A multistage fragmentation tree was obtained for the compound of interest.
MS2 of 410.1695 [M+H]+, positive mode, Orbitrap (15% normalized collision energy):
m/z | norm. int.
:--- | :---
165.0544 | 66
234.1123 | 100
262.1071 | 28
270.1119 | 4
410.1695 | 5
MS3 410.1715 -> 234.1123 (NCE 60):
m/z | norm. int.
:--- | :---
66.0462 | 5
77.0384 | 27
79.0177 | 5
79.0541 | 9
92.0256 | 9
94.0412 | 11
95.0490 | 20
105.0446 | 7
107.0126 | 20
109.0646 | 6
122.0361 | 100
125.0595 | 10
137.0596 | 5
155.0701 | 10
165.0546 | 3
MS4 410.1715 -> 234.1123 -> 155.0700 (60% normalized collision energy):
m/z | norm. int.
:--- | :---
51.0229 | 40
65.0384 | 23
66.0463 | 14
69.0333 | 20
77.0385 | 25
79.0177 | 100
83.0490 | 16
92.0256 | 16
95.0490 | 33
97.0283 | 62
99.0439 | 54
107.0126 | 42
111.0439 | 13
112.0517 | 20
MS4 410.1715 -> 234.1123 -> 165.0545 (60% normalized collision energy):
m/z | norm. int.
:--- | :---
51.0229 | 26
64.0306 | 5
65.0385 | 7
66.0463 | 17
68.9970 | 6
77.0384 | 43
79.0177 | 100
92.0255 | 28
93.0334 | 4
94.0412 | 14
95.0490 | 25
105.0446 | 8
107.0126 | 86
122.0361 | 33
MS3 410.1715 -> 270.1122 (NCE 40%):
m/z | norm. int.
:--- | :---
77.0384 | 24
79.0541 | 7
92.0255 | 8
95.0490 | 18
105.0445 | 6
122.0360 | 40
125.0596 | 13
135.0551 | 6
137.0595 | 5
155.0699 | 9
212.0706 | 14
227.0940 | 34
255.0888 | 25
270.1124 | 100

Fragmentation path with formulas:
C22H24N3O5+ -(C9H8N2O2)-> C13H16NO3+ -(C4H7N)-> C9H9O3+
Question: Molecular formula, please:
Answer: C22H23N3O5
Question: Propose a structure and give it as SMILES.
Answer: COc1ccc(-c2noc(C3CCCN3C(=O)c3c(OC)cccc3OC)n2)cc1
Question: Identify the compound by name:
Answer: 5-[1-(2,6-DIMETHOXYBENZOYL)PYRROLIDIN-2-YL]-3-(4-METHOXYPHENYL)-1,2,4-OXADIAZOLE
